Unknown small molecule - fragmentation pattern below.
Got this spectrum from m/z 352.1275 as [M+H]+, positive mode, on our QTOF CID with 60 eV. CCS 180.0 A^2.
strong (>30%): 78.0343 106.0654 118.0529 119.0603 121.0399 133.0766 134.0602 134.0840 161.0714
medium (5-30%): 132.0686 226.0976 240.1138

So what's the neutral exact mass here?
351.1195
Elemental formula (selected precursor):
C17H17F3N3O2+
MS2 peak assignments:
161.0714 C9H9N2O+, 134.0840 C8H10N2+, 133.0766 C8H9N2+
Determine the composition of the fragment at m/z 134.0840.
C8H10N2+
m/z 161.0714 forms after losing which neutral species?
C8H8F3NO
Candidate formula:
C17H16F3N3O2
What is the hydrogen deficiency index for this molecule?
10
Which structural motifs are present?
amide; aniline nitrogen; benzene ring; pyridine; trifluoromethyl
Can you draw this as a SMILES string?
c1cc(NC(=O)c2ccc(NC3CC3)nc2)cc(OCC(F)(F)F)c1
